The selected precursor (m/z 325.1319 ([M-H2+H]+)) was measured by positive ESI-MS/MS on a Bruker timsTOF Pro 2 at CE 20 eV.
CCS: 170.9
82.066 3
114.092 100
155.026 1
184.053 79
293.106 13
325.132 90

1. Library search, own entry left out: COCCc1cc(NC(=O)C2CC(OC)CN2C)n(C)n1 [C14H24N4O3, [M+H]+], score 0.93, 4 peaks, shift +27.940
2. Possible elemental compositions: C12H24FN2O5P (-1.3 ppm), C16H23ClN2O3 (+1.7 ppm), C14H20ClFN6 (-5.9 ppm); 44 CHNOPSFCl formulas within 10 ppm
3. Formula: C16H23ClN2O3
4. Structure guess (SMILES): CNC(=O)C1(COC)CCCN1Cc1ccc(OC)cc1Cl
